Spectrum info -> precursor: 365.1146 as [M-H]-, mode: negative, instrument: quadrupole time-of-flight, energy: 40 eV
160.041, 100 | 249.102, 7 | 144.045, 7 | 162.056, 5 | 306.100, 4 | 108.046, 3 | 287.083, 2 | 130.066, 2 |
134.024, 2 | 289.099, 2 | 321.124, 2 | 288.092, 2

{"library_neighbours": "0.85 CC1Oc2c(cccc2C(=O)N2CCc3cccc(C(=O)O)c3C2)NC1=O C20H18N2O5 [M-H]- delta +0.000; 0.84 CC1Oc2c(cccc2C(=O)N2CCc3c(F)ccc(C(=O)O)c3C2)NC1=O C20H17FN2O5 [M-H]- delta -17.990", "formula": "C20H18N2O5", "smiles": "CC1Oc2c(cccc2C(=O)N2CCc3c(cccc3C(=O)O)C2)NC1=O"}
